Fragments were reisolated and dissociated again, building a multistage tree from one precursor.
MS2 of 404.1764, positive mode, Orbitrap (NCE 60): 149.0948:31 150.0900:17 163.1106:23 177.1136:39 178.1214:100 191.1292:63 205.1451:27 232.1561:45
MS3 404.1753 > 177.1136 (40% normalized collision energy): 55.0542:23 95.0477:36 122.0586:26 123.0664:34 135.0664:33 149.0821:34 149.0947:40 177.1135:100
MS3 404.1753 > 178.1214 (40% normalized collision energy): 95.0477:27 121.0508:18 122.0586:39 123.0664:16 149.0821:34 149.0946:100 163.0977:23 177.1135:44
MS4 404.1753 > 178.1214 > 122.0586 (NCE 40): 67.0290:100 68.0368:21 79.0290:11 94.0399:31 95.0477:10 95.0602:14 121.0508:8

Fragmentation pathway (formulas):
C19H26N5O3S+ -(C10H13NO3S)-> C9H13N4+
C19H26N5O3S+ -(C10H12NO3S)-> C9H14N4+ -(C4H8)-> C5H6N4+
{"adduct": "[M+H]+", "formula": "C19H25N5O3S", "smiles": "CCC1CN2C=NC(N3CCN(S(=O)(=O)c4cccc(OC)c4)CC3)=CC2=N1", "name": "1-{2-ETHYL-2H,3H-IMIDAZO[1,2-C]PYRIMIDIN-7-YL}-4-(3-METHOXYBENZENESULFONYL)PIPERAZINE"}
